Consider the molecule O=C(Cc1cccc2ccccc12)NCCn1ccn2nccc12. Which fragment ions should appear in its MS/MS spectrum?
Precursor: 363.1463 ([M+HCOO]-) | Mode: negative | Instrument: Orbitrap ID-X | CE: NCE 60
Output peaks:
44.9977, 100 | 106.0405, 10 | 141.0703, 47
